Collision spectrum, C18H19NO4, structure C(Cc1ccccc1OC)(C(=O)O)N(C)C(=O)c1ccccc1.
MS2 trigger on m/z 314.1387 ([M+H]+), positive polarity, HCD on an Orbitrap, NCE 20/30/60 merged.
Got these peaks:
53.0384;3,
77.0384;6 "C6H5+",
95.0490;27 "C6H7O+",
105.0334;100 "C7H5O+",
132.0808;3 "C9H10N+",
149.0837;8 "C9H11NO+",
164.1072;92 "C10H14NO+",
268.1334;14 "C17H18NO2+"
